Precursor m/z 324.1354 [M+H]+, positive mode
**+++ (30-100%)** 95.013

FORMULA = C18H17N3O3
RDBE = 12
SMILES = O=C(c1ccoc1)N1CCCCC1c1nc(-c2ccccc2)no1
INSTRUMENT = Bruker timsTOF Pro 2
COLLISION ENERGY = 60 eV
